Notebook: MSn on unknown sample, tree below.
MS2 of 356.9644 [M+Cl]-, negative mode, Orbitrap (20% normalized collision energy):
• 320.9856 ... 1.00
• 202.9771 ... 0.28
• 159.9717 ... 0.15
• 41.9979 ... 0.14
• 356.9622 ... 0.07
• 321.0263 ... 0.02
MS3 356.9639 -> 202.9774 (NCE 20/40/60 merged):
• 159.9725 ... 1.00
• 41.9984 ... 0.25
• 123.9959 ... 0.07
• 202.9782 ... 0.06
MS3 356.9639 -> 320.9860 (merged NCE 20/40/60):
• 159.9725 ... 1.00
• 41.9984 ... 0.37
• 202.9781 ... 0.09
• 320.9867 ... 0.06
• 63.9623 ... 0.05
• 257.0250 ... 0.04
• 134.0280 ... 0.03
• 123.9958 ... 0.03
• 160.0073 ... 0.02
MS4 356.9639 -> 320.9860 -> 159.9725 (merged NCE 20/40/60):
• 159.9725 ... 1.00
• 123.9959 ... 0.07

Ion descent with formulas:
C11H12Cl3N2O3S- -(C4H7ClO2S)-> C7H5Cl2N2O-
C11H12Cl3N2O3S- -(ClH)-> C11H11Cl2N2O3S- -(C5H7NO3S)-> C6H4Cl2N-
Give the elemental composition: C11H12Cl2N2O3S
Top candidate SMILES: O=C(Nc1ccc(Cl)c(Cl)c1)NC1CCS(=O)(=O)C1
